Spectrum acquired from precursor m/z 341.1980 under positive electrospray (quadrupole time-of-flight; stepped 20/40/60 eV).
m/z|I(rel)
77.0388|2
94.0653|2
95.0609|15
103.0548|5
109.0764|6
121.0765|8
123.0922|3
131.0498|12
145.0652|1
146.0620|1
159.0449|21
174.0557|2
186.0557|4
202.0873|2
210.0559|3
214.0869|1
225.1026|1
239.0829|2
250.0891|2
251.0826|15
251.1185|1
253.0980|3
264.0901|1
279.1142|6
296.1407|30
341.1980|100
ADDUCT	[M+H]+
FORMULA	C19H24N4O2
FRAGMENTS	296.1407 C17H18N3O2+, 251.0826 C15H11N2O2+, 159.0449 C10H7O2+, 131.0498 C9H7O+, 95.0609 C5H7N2+
GROUPS	amide; tertiary amine; benzene ring; furan; pyrazole
SMILES	Cc1[nH]ncc1CCCNC(=O)c1oc2ccccc2c1CN(C)C
